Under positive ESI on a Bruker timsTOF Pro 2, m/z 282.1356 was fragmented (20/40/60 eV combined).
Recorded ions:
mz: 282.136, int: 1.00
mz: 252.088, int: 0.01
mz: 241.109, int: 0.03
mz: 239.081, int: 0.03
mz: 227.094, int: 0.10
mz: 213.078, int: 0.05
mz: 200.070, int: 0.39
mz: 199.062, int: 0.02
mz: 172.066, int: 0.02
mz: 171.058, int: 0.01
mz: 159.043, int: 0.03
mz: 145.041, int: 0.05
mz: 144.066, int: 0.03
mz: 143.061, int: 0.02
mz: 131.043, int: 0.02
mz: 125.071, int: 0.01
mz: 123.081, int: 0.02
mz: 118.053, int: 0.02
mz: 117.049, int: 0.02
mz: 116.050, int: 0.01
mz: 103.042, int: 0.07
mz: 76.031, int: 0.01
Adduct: [M+H]+
Formula: C15H15N5O
Smiles: CC(C)Cc1nc2c3ccccc3n(CC#N)c(=O)n2n1
Name: 2-[2-(2-methylpropyl)-5-oxo-5H,6H-[1,2,4]triazolo[1,5-c]quinazolin-6-yl]acetonitrile
